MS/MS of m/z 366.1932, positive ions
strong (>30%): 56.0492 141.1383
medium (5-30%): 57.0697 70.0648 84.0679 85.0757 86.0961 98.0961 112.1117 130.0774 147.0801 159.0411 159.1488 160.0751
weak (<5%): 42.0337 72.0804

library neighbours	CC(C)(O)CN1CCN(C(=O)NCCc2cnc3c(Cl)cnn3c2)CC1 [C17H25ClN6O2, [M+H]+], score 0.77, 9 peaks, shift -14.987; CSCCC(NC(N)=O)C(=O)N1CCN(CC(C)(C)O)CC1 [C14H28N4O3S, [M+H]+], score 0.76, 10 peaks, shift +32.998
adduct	[M+H]+
neutral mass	365.1870
formula	C19H28ClN3O2
precursor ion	C19H29ClN3O2+
fragments	141.1383 C8H17N2+, 112.1117 C7H14N+, 56.0492 C3H6N+
diagnostic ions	57.0697 = butyl cation
smiles	C1(NC(=O)N2CCN(CC(C)(C)O)CC2)CC(c2ccc(Cl)cc2)C1
instrument	Orbitrap ID-X
collision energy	60% (normalized)
